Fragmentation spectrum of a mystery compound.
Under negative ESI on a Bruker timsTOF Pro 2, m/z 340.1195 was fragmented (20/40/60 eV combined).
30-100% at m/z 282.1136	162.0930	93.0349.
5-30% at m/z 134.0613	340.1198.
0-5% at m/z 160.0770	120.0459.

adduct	[M-H]-
neutral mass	341.1263
precursor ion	C19H18NO5-
fragments	282.1136 C17H16NO3-, 162.0930 C10H12NO-, 93.0349 C6H5O-
formula	C19H19NO5
rdbe	11
groups	carboxylic acid; amide; phenol; benzene ring
smiles	CC1CCN(C(=O)c2ccc(OCC(=O)O)cc2)c2c(O)cccc21
